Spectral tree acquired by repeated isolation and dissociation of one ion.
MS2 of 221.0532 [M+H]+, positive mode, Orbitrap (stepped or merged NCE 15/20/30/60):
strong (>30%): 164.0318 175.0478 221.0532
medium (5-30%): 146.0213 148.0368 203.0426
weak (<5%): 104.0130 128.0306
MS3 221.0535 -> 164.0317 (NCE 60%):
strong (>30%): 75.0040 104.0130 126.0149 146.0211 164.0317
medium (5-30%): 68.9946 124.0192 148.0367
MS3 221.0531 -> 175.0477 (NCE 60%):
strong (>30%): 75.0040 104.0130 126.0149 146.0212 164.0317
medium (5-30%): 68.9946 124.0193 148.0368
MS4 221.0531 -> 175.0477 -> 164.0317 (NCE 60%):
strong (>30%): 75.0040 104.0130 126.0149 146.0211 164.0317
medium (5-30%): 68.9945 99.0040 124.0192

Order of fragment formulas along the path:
C8H8F3N2O2+ -(C2H3NO)-> C6H5F3NO+
C8H8F3N2O2+ -(CH2O2)-> C7H6F3N2+
{"formula": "C8H7F3N2O2", "smiles": "c1cc(NCC(=O)O)ncc1C(F)(F)F"}
